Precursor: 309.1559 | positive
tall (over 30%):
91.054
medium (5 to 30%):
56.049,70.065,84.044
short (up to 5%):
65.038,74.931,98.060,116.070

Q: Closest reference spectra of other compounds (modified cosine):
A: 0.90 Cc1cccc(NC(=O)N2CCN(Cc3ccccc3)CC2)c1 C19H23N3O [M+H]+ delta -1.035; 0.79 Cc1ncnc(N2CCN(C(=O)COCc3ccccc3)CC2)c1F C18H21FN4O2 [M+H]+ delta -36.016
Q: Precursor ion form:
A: [M+H]+
Q: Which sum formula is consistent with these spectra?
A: C14H20N4O4
Q: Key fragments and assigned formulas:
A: 91.054 C7H7+, 84.044 C4H6NO+, 70.065 C4H8N+
Q: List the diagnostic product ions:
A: 91.054 = benzyl/tropylium
Q: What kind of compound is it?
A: Benzyloxycarbonyls
Q: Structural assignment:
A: NC(N)=NCCCC(NC(=O)OCc1ccccc1)C(=O)O
Q: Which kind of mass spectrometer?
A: Orbitrap ID-X
Q: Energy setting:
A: 60% (normalized)
